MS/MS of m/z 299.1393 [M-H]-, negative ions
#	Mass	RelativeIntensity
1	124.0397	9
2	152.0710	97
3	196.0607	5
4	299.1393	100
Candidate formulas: C11H21N6O2P (+0.7 ppm), C10H17FN8O2 (+2.4 ppm), C17H20N2O3 (-2.7 ppm); 14 CHNOPSFCl formulas within 5 ppm
So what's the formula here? C17H20N2O3
Structure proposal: CCOc1cn(C)c(C(=O)Nc2ccccc2CC)cc1=O
Instrument: Orbitrap ID-X
CE: NCE 20%
